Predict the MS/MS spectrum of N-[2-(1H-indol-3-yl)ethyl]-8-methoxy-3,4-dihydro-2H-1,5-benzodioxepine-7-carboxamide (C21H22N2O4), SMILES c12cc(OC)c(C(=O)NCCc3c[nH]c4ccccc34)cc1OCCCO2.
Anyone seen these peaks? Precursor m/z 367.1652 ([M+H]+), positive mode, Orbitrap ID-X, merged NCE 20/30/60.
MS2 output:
207.065 100
179.034 16
367.165 8
144.081 8
166.026 4
167.034 4
